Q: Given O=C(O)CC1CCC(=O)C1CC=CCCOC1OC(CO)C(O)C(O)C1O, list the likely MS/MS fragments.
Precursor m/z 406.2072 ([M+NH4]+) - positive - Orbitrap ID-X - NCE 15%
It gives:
msms = [(85.065, 4, "C5H9O+"), (191.107, 5, "C12H15O2+"), (209.117, 15, "C12H17O3+"), (227.128, 100, "C12H19O4+")]
